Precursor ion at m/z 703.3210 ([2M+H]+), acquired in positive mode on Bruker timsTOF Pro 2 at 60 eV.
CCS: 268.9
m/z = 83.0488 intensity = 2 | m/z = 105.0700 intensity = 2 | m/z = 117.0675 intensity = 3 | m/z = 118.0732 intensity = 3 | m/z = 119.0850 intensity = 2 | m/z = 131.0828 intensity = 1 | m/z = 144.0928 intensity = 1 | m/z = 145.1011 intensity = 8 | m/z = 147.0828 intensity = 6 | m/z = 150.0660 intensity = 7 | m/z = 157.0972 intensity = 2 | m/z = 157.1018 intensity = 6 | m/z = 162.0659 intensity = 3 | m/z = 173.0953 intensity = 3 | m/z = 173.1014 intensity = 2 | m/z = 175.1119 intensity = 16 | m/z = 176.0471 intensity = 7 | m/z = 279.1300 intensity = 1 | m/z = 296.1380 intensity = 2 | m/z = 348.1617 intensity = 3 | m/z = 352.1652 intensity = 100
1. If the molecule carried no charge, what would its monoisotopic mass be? 351.1583
2. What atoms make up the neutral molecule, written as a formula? C20H21N3O3
3. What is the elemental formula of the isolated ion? C40H43N6O6+
4. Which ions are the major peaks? 352.1652 C20H22N3O3+, 175.1119 C12H15O+, 145.1011 C11H13+
5. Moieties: amide; benzene ring; pyridine
6. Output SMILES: Cc1ccc(C2(C(=O)Nc3cnc4onc(C)c4c3)CCOCC2)cc1
